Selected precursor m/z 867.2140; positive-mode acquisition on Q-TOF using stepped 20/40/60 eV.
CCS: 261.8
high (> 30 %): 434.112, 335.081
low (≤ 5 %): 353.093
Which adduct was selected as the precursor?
[2M+H]+
Identify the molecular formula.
C16H18F3N5O4S
